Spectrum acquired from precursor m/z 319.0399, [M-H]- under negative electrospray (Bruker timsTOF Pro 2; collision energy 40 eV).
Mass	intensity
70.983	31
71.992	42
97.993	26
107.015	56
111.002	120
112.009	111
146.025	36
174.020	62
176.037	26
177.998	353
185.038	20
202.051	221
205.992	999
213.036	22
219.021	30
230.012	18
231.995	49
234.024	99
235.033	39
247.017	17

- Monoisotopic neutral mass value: 320.0467
- Deduce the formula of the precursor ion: C14H11N2O5S-
- Fragment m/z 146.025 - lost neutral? C6H7NO3S
- So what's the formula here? C14H12N2O5S
- What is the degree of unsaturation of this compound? 10
- Structural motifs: carboxylic acid, amide, benzene ring, thiazole
- Enter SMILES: O=C(NCc1nc(C(=O)O)cs1)c1ccc2c(c1)OCCO2
